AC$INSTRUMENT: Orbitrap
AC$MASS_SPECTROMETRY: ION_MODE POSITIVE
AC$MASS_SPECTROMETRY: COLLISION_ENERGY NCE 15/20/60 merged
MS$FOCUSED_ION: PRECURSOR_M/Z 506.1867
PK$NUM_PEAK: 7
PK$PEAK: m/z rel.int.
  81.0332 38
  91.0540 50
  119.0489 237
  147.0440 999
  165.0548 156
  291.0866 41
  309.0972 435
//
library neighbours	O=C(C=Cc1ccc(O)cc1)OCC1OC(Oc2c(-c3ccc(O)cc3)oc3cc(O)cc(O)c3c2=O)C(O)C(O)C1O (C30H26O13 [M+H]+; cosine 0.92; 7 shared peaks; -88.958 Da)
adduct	[M+NH4]+
formula	C21H28O13
fragments	309.0972 C15H17O7+; 165.0548 C9H9O3+; 147.0440 C9H7O2+; 119.0489 C8H7O+; 91.0540 C7H7+
diagnostic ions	147.0440 = coumaroyl acylium; 91.0540 = benzyl/tropylium
class	Cinnamic acids and derivatives / Hydroxycinnamic acids and derivatives
smiles	O=C(C=Cc1ccc(O)cc1)OCC1OC(O)C(OC2OC(CO)C(O)C(O)C2O)C(O)C1O
